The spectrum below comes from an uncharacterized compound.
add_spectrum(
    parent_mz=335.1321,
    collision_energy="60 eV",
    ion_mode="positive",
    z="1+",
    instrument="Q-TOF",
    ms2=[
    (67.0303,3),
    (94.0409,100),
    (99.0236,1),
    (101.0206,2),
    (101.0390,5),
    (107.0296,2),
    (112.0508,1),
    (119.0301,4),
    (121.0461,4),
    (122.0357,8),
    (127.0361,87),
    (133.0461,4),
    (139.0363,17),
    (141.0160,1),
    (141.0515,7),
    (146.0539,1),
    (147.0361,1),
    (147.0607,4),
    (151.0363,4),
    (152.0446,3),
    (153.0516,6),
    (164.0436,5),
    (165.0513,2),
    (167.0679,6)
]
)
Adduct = [M+H]+
Neutral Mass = 334.1241
Formula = C16H16F2N4O2
Smiles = Nc1nccnc1C(=O)NC1(c2ccc(F)cc2F)CCOCC1
